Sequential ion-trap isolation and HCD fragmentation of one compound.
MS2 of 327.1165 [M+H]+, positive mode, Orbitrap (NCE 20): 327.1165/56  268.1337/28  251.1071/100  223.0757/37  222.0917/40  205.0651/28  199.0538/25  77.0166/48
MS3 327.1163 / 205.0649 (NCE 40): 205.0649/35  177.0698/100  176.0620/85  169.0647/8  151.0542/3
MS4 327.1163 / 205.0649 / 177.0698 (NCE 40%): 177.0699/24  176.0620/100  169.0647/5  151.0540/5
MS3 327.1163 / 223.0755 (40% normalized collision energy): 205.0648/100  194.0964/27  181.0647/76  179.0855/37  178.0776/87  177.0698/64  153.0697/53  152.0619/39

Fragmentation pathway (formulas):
C18H19N2O2S+, minus C3H10N2OS gives C15H9O+, minus CO gives C14H9+
C18H19N2O2S+, minus C3H8N2S gives C15H11O2+
Question: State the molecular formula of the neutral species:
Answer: C18H18N2O2S
Question: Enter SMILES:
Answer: CCOC(=O)C1=C(C)NC(=S)NC1c1ccc2ccccc2c1
